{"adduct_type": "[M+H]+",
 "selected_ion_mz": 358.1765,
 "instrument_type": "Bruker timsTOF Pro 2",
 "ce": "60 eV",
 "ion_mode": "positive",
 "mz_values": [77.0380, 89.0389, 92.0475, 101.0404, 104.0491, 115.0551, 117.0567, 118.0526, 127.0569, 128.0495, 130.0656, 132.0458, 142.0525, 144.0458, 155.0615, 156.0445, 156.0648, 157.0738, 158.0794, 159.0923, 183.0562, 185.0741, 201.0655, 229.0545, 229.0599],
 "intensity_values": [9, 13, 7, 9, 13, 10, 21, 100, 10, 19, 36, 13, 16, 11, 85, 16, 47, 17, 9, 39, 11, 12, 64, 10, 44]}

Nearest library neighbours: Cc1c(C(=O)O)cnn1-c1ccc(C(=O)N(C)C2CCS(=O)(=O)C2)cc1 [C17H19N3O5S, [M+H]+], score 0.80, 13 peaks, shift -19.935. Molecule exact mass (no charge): 357.1689. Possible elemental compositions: C19H23N3O4 (+1.0 ppm), C12H28FN5O2S2 (+6.7 ppm), C16H33ClFNS2 (-9.7 ppm), C15H27N5OS2 (+9.9 ppm); 55 CHNOPSFCl formulas within 10 ppm. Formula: C19H23N3O4. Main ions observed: 201.0655 C11H9N2O2+; 159.0923 C10H11N2+; 155.0615 C10H7N2+. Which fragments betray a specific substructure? 77.0380 = phenyl. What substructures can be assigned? carboxylic acid; amide; benzene ring; pyrazole. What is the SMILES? Cc1c(C(=O)O)cnn1-c1ccc(C(=O)NC(C)C2CCOCC2)cc1.
